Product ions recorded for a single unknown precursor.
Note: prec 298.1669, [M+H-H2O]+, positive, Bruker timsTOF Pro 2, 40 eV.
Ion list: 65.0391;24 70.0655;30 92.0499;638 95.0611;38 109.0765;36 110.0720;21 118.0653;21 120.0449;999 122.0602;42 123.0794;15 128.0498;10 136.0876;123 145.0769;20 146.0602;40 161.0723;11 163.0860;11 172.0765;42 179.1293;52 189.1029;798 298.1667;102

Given [M+H-H2O]+, one obtains M = 298.1669 + 17.0033 = 315.1702 Da.
How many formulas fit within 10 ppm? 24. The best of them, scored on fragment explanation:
C13H22FN5O3 -1.5 ppm, 98%
C16H21N5O2 +2.1 ppm, 100%
C14H26N3O3P -3.1 ppm, 98%
Rather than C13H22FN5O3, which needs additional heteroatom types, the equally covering C16H21N5O2 is selected (+2.1 ppm, RDBE 9).
Which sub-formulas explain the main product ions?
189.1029 C11H13N2O+, loss of C5H7N3
172.0765 C11H10NO+, loss of C5H10N4
146.0602 C9H8NO+, loss of C7H12N4
136.0876 C7H10N3+, loss of C9H10N2O
122.0602 C7H8NO+, loss of C9H12N4
120.0449 C7H6NO+, loss of C9H14N4
92.0499 C6H6N+, loss of C10H14N4O
So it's Cc1ccc(C(=O)N(C)CC2OCCC2c2ncn[nH]2)nc1C, which fits C16H21N5O2.
